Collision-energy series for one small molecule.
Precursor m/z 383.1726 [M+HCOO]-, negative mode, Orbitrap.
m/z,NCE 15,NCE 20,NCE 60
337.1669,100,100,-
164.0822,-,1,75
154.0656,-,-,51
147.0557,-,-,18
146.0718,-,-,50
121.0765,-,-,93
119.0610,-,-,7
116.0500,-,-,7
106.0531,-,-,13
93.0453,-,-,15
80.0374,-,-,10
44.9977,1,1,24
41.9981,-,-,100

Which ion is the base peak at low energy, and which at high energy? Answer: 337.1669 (C19H21N4O2-) and 41.9981 (CNO-), respectively.
{"fragments": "337.1669 C19H21N4O2-, 164.0822 C8H10N3O-, 154.0656 C11H8N-, 147.0557 C8H7N2O-, 146.0718 C8H8N3-, 121.0765 C7H9N2-, 106.0531 C6H6N2-, 93.0453 C5H5N2-", "formula": "C19H22N4O2", "smiles": "C1CC(C(=O)NC(CO)Cc2c[nH]c3ccccc23)Cn2ccnc21"}
